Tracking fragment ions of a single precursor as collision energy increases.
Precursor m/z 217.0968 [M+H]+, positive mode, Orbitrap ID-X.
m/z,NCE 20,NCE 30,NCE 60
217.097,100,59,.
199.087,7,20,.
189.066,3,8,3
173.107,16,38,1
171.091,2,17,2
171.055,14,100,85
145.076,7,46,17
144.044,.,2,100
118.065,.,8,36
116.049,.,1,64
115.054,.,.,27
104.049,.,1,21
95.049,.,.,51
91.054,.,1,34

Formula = C12H12N2O2
Smiles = CCn1ncc(C(=O)O)c1-c1ccccc1
Name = 1-ethyl-5-phenyl-1H-pyrazole-4-carboxylic acid
